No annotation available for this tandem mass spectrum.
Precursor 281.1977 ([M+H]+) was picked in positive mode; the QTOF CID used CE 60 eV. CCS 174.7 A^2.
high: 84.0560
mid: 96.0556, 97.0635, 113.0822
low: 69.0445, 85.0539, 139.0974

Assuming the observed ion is [M+H]+, M is 281.1977 - 1.0073 = 280.1904 Da.
Mass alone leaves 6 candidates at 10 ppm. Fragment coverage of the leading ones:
C14H24N4O2 +1.8 ppm, 100%
C11H25FN4O3 -2.3 ppm, 1%
C12H29N2O3P -4.1 ppm, 90%
Best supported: C14H24N4O2, mass error +1.8 ppm, RDBE 5.
Explained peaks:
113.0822 C4H9N4+, loss of C10H16O2
97.0635 C6H9O+, loss of C8H16N4O
96.0556 C4H6N3+, loss of C10H19NO2
84.0560 C3H6N3+, loss of C11H19NO2
Substructure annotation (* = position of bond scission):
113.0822 *NCc1nncn1C
96.0556 *Cc1nncn1C
84.0560 *c1nncn1C
Structure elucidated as C1CCCCC(OC(C)C(=O)NCc2nncn2C)C1; its formula is C14H24N4O2.
